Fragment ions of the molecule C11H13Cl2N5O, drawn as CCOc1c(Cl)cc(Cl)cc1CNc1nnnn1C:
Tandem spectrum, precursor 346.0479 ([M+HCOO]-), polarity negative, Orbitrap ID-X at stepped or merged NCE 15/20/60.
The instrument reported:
large [30-100%]	300.041 [C11H12Cl2N5O-] 42.009
medium [5-30%]	272.010 [C9H8Cl2N5O-] 44.998 55.030 228.993
small [0-5%]	160.956 98.047 [C2H4N5-]
